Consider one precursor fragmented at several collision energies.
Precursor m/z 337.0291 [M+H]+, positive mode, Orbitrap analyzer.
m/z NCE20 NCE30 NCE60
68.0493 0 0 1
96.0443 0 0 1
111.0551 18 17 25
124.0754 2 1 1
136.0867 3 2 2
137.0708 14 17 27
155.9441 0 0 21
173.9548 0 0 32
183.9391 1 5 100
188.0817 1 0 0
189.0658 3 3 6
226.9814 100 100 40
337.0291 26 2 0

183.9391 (C6H3BrNO+) becomes the base peak at high energy, while 226.9814 (C8H8BrN2O+) holds that role at low energy.
- Give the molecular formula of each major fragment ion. 226.9814 C8H8BrN2O+; 183.9391 C6H3BrNO+; 155.9441 C5H3BrN+; 137.0708 C7H9N2O+; 111.0551 C5H7N2O+
- Best-fit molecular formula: C13H13BrN4O2
- Assigned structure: N(CCn1nc(C)ccc1=O)C(=O)c1cncc(Br)c1
